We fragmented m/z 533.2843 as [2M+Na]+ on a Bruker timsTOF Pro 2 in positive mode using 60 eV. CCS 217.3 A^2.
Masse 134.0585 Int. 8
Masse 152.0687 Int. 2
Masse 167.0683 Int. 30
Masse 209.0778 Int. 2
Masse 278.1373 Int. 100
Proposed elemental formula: C13H21NO4
Give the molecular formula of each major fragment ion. 278.1373 C13H21NNaO4+, 134.0585 C6H9NNaO+
Structure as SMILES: C1(CC(=O)N2CCCC2CC(=O)O)CCCCO1
